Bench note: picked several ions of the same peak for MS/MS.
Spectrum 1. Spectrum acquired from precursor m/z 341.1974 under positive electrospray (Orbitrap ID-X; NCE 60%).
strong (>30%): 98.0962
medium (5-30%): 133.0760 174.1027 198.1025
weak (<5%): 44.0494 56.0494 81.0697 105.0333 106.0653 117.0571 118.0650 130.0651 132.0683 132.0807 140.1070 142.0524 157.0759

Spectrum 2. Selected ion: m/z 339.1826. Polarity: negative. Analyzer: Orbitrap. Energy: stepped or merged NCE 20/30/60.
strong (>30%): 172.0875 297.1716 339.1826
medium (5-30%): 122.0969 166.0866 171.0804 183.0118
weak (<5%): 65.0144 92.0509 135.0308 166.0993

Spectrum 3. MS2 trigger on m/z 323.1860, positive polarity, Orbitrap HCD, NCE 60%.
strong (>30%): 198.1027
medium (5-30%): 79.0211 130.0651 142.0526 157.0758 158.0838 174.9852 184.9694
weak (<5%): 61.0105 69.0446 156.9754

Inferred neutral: 340.1901 from 341.1974 as [M+H]+; 340.1899 from 339.1826 as [M-H]-; 340.1893 from 323.1860 as [M+H-H2O]+
FORMULA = C19H24N4O2
FRAGMENTS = from the [M+H]+ precursor, 198.1025 C12H12N3+; 174.1027 C10H12N3+; 133.0760 C8H9N2+; 130.0651 C9H8N+; 98.0962 C6H12N+
SMILES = CC(=O)NC1(C(=O)Nc2cc(C)n(-c3ccccc3)n2)CCCCC1
NAME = 1-acetamido-N-(5-methyl-1-phenyl-1H-pyrazol-3-yl)cyclohexane-1-carboxamide
